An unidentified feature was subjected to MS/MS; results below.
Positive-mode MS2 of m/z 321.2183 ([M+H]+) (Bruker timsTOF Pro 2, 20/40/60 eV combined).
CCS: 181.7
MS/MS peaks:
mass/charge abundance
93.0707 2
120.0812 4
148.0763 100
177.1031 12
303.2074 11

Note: [M+H]+ assumed; M = 321.2183 - 1.0073 = 320.2110 Da.
Of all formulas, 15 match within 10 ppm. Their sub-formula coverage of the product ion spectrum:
C18H28N2O3 +3.2 ppm, 98%
C13H29ClN6O +5.9 ppm, 8%
C12H29N6O2P +6.4 ppm, 10%
In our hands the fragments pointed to C18H28N2O3: +3.2 ppm, RDBE 6.
Given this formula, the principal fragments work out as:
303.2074 C18H27N2O2+, loss of water (H2O)
177.1031 C10H13N2O+, loss of C8H16O2
148.0763 C9H10NO+, loss of C9H19NO2
120.0812 C8H10N+, loss of C10H19NO3
Here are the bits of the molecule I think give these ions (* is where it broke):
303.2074 *C1(C(C)(C)CNC(=O)c2cc3c([nH]2)CCCC3)CCOCC1
177.1031 *CNC(=O)c1cc2c([nH]1)CCCC2
148.0763 *C(=O)c1cc2c([nH]1)CCCC2
120.0812 *c1cc2c([nH]1)CCCC2
Identified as CC(C)(CNC(=O)c1cc2c([nH]1)CCCC2)C1(O)CCOCC1 (molecular formula C18H28N2O3).
